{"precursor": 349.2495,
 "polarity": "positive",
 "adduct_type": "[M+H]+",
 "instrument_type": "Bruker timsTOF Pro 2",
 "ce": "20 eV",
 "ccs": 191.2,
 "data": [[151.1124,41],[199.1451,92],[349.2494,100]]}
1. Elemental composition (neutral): C20H32N2O3
2. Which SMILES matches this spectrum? C1CC(C2OCCC2C(N)=O)CCN1C(=O)C=C1CCC(C)(C)CC1
